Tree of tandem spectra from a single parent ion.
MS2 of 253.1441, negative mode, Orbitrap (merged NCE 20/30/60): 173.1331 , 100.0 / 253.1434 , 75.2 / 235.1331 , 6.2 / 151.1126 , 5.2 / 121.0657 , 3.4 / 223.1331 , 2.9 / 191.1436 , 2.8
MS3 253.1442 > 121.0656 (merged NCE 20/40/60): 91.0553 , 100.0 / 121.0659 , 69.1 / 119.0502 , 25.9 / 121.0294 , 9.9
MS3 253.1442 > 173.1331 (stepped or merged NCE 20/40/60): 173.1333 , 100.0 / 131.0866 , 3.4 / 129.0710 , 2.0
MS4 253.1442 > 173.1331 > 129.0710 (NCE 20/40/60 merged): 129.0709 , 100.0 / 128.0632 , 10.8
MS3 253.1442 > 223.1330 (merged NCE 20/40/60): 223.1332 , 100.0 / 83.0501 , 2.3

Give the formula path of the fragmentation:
C14H21O4- -(C6H12O3)-> C8H9O-
C14H21O4- -(CH4O4)-> C13H17- -(C3H8)-> C10H9-
C14H21O4- -(CH2O)-> C13H19O3-
Question: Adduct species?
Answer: [M-H]-
Question: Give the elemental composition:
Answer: C14H22O4
Question: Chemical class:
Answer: Prenol lipids / Monoterpenoids
Question: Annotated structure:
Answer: CC(C)C1CCC(CO)=CC1C=C(CO)C(=O)O
Question: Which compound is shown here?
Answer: Gliocladic acid
Question: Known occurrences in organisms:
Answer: Trichoderma virens
